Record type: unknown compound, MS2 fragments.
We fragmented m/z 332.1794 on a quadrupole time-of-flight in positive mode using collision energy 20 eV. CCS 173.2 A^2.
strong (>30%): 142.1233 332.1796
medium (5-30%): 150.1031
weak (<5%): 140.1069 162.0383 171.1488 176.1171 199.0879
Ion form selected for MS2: [M+H]+
What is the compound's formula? C18H25N3OS
Predicted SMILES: C(O)CN1CCC(CNCc2nc(-c3ccccc3)cs2)CC1
